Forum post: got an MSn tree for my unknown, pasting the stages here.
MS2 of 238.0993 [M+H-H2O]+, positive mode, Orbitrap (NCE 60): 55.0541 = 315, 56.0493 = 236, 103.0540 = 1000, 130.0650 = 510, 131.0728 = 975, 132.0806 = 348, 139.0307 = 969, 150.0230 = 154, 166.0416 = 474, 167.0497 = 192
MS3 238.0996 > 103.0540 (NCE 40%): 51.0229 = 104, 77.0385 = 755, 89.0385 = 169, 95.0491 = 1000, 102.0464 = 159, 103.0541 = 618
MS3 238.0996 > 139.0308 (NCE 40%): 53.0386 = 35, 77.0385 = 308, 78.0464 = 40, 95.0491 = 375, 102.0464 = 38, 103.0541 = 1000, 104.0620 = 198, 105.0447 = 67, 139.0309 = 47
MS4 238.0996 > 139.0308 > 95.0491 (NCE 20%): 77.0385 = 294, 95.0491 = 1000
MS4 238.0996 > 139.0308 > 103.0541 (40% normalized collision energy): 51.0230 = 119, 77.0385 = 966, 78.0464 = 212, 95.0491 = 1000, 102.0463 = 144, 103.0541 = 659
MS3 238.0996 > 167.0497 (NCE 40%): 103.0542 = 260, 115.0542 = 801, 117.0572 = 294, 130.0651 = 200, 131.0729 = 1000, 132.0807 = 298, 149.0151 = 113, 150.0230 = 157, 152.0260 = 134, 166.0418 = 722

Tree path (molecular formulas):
C13H17ClNO+ -(C5H10ClNO)-> C8H7+
C13H17ClNO+ -(C5H9NO)-> C8H8Cl+ -(ClH)-> C8H7+
formula	C13H18ClNO2
class	Organic oxygen compounds > Organooxygen compounds > Carbonyl compounds
smiles	CC(NC(C)(C)CO)C(=O)c1cccc(Cl)c1
name	hydroxybupropion
